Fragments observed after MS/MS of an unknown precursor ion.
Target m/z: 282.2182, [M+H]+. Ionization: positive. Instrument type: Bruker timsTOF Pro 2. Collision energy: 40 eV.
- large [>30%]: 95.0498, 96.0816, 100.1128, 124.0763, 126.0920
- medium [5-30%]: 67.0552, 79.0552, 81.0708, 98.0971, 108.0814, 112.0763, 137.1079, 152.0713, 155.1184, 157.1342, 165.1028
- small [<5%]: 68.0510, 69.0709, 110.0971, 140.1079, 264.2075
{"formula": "C15H27N3O2", "groups": "amide, secondary amine", "smiles": "CNC(=O)C1CCCC1NCC(=O)N1CCCCCC1"}
